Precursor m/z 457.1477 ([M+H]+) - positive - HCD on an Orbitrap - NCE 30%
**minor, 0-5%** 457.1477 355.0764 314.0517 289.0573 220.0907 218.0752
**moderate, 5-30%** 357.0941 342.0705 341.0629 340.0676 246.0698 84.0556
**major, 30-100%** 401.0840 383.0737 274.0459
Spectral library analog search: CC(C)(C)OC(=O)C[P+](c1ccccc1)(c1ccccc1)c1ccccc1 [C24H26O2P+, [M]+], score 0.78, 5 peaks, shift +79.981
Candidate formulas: C23H27F3O2S2 (-0.1 ppm), C21H24N6O2S2 (+0.5 ppm), C11H31ClFN8O2PS2 (-3.8 ppm), C23H25ClN4O2S (+3.8 ppm), C25H22F2O6 (+4.3 ppm); 160 CHNOPSFCl formulas within 5 ppm
Elemental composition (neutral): C23H25ClN4O2S
Fragment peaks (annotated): 401.0840 C19H18ClN4O2S+, 383.0737 C19H16ClN4OS+, 355.0764 C18H16ClN4S+, 340.0676 C18H15ClN3S+, 274.0459 C15H13ClNS+, 246.0698 C12H12N3OS+, 220.0907 C11H14N3S+, 84.0556 C3H6N3+
Name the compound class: Organoheterocyclic compounds > Thienodiazepines
Which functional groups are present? ester, benzene ring, thiophene, aryl chloride
Structure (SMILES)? Cc1sc2c(c1C)C(c1ccc(Cl)cc1)=NC(CC(=O)OC(C)(C)C)c1nnc(C)n1-2
Compound: (-)-JQ1
